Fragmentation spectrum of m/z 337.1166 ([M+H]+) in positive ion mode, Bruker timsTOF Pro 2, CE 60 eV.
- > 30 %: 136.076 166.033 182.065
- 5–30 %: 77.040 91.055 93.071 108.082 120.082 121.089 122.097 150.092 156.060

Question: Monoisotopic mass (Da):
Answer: 336.1079
Question: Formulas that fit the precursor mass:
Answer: C10H22ClFN2O7 (-1.9 ppm), C16H20ClF3O2 (-3.2 ppm), C15H20N4OS2 (+4.4 ppm); 82 CHNOPSFCl formulas within 10 ppm
Question: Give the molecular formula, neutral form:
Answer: C15H20N4OS2
Question: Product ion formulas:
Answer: 182.065 C9H12NOS+; 166.033 C8H8NOS+; 136.076 C8H10NO+
Question: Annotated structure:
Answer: COc1c(C)cnc(CSc2nnc(N3CCCC3)s2)c1C
